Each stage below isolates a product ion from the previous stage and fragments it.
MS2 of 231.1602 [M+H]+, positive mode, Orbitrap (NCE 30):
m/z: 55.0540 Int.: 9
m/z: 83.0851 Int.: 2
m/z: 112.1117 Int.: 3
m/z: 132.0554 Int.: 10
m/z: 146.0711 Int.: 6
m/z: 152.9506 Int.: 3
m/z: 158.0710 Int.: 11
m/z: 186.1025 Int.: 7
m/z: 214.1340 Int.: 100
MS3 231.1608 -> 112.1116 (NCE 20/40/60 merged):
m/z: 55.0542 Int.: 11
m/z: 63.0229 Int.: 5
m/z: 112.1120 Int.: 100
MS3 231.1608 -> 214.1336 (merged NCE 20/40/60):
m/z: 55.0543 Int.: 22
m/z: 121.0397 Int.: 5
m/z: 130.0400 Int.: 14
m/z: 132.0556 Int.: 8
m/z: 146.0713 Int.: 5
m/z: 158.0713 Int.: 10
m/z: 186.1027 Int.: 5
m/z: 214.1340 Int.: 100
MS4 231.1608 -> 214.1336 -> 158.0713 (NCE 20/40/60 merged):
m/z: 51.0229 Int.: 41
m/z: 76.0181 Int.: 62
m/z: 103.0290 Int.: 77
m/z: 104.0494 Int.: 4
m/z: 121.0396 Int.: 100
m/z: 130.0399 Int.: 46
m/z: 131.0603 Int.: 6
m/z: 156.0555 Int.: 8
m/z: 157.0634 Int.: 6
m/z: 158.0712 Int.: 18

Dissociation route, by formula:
C13H19N4+ -(C6H5N3)-> C7H14N+
C13H19N4+ -(H3N)-> C13H16N3+ -(C4H8)-> C9H8N3+
Q: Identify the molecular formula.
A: C13H18N4
Q: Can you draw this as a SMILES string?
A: N#Cc1ccc(N2CCC(CCN)CC2)cn1
Q: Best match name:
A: 5-[4-(2-aminoethyl)piperidin-1-yl]pyridine-2-carbonitrile
